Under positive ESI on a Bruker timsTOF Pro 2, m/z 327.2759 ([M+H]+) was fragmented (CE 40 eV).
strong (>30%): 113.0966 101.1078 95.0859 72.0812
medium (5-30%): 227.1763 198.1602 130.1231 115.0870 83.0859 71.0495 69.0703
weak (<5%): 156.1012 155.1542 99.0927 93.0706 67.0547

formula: C17H34N4O2
smiles: CC(NC(=O)NCC(C)(C)N1CCN(C)CC1)C1CCOCC1
